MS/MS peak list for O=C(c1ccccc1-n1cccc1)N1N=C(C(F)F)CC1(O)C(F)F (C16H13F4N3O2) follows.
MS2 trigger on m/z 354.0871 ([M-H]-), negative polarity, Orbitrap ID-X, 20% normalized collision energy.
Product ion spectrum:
- 117.0150 (80),
- 142.0654 (26) (C10H8N-),
- 145.0210 (31),
- 167.0228 (130) (C5H3F4N2-),
- 186.0550 (42),
- 286.0674 (999),
- 314.0736 (42) (C16H10F2N3O2-),
- 334.0798 (83) (C16H11F3N3O2-),
- 354.0859 (349) (C16H12F4N3O2-)
